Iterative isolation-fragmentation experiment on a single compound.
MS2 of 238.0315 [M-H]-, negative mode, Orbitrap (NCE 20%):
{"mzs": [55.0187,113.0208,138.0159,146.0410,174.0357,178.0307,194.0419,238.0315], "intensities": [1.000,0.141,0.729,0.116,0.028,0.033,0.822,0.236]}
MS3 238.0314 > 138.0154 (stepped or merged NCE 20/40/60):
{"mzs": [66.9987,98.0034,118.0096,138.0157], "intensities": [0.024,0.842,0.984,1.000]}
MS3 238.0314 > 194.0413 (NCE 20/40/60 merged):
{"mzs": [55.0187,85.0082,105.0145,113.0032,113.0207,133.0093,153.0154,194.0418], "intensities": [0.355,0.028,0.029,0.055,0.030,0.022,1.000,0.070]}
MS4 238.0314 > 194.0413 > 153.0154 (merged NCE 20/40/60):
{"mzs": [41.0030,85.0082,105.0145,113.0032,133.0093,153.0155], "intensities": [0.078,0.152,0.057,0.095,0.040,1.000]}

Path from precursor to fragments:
C11H6F2NO3- -(CO2)-> C10H6F2NO- -(C2H3N)-> C8H3F2O-
FORMULA	C11H7F2NO3
NAME	2-[2-(3,4-difluorophenyl)-1,3-oxazol-4-yl]acetic acid
SMILES	O=C(O)Cc1coc(-c2ccc(F)c(F)c2)n1
